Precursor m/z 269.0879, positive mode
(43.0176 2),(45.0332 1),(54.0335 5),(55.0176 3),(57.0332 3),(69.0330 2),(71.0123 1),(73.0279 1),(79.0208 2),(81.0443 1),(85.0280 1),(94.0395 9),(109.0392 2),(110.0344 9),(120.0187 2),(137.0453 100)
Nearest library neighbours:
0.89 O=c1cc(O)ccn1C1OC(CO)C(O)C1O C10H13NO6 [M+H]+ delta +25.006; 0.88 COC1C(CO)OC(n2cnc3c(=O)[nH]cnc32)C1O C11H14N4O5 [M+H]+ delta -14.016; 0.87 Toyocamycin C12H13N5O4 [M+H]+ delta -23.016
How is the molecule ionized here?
[M+H]+
Possible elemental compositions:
C8H14F2N4O2S (+0.3 ppm), C10H12N4O5 (-0.5 ppm), C11H19ClFO2P (+4.1 ppm); 16 CHNOPSFCl formulas within 5 ppm
What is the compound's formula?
C10H12N4O5
For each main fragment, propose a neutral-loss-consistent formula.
137.0453 C5H5N4O+, 57.0332 C3H5O+, 55.0176 C3H3O+
Neutral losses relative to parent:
C5H8O4 (an anhydropentose) to 137.0453
Based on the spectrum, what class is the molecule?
Pyrazolo3,4-dpyrimidine glycosides
Structure, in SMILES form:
OCC1OC(n2ncc3c(O)ncnc32)C(O)C1O
Instrument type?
Orbitrap ID-X
CE:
NCE 60%
